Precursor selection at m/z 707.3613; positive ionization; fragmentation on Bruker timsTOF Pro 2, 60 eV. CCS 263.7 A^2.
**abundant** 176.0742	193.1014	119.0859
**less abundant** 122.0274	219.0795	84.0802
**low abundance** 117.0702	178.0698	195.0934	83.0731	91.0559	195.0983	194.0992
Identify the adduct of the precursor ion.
[2M+H]+
Top-ranked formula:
C17H27N3O3S
Connectivity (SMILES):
CCS(=O)(=O)N1CCC(NC(=O)NC(C)c2ccccc2C)CC1
